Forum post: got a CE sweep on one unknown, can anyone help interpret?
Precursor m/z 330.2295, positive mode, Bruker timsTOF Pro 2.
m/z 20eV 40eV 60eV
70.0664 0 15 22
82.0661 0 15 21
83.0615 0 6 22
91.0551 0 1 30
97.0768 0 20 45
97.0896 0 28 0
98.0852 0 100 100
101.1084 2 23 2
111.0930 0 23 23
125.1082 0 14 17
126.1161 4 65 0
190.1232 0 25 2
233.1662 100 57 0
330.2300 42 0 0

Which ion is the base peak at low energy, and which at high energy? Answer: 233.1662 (C14H21N2O+) and 98.0852 (C5H10N2+), respectively.
Note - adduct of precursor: [M+H]+
MS2 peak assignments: 233.1662 C14H21N2O+, 190.1232 C12H16NO+, 126.1161 C7H14N2+, 125.1082 C7H13N2+, 111.0930 C6H11N2+, 101.1084 C5H13N2+, 98.0852 C5H10N2+, 97.0896 C6H11N+
Identify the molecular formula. C18H27N5O
SMILES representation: Cc1ccccc1OCCN1CCN(Cc2nnc(C)n2C)CC1
